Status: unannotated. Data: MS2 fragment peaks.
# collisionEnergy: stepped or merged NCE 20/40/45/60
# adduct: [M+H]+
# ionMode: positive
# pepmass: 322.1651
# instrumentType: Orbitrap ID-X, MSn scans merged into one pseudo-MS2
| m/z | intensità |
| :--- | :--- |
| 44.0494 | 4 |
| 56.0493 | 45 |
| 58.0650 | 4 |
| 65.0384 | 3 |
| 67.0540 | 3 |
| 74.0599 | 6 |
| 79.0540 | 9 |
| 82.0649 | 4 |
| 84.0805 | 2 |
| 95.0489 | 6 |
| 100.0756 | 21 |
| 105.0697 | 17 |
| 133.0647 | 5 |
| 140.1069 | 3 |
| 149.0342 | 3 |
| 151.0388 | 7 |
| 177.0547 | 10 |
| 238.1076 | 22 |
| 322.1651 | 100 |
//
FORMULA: C17H23NO5
SMILES: O=C(O)c1ccc(OCC(O)CN2CCOCC23CCC3)cc1
NAME: 4-(2-hydroxy-3-{8-oxa-5-azaspiro[3.5]nonan-5-yl}propoxy)benzoic acid
